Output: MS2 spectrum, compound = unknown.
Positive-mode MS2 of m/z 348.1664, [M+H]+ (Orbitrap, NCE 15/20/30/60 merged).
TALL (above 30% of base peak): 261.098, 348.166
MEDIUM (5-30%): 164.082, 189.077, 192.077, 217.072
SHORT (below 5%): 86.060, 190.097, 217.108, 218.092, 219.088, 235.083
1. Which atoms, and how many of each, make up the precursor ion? C16H22N5O4+
2. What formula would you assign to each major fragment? 261.098 C12H13N4O3+; 235.083 C10H11N4O3+; 219.088 C10H11N4O2+; 217.108 C11H13N4O+; 217.072 C10H9N4O2+; 189.077 C9H9N4O+; 86.060 C4H8NO+
3. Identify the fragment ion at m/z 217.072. C10H9N4O2+
4. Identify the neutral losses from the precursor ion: C4H9NO (morpholine) to 261.098
5. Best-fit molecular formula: C16H21N5O4
6. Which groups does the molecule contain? tertiary amine; morpholine; imidazole; pyrimidine
7. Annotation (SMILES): Cc1oc2nc3c(c(=O)n(CCN4CCOCC4)c(=O)n3C)n2c1C
